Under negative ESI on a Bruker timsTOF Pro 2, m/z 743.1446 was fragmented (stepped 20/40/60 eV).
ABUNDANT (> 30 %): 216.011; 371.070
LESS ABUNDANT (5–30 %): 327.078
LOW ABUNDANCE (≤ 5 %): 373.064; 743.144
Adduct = [2M-H]-
Formula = C16H15F3N2O3S
Fragments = 327.078 C15H14F3N2OS-
Smiles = Cc1c(C(=O)N2CCCC(C(=O)O)C2)sc2nc(C(F)(F)F)ccc12
